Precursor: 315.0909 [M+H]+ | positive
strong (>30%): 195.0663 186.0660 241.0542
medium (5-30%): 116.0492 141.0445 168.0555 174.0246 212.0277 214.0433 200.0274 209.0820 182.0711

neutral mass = 314.0837
formula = C15H14N4O2S
fragments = 241.0542 C12H9N4S+, 212.0277 C11H6N3S+, 195.0663 C11H7N4+
smiles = CCOC(=O)CSc1ncnc2c1cnn2-c1ccccc1
instrument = Orbitrap ID-X
collision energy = NCE 60%
